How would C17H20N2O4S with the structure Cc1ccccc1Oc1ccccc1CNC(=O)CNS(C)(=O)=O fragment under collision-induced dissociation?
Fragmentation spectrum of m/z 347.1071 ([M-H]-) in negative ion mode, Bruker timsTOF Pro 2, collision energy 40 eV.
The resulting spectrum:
strong (>30%): 78.9861 163.0877
medium (5-30%): 63.9629 93.9969 106.0658 107.0502 183.0809
